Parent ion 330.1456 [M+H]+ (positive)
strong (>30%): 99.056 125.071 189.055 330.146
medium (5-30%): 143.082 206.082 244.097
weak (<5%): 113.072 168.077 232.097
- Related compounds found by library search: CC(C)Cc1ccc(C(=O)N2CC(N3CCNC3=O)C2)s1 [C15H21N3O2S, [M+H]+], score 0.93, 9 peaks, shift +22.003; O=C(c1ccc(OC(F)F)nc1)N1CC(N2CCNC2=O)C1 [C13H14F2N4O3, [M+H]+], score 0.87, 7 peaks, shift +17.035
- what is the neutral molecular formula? C17H19N3O4
- Identify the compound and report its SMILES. COc1cccc2c(C)c(C(=O)N3CC(N4CCNC4=O)C3)oc12
- Exam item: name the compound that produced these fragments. 1-[1-(7-methoxy-3-methyl-1-benzofuran-2-carbonyl)azetidin-3-yl]imidazolidin-2-one
- Instrument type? Bruker timsTOF Pro 2
- Which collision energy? 20 eV
